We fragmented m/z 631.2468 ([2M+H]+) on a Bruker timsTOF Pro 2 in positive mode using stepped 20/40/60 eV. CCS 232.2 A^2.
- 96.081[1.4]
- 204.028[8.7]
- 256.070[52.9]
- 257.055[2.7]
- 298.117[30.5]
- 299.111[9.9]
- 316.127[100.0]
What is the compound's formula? C14H16F3N3O2. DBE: 7. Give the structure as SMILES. NC12CCC1CN(C(=O)c1cccn(CC(F)(F)F)c1=O)C2.
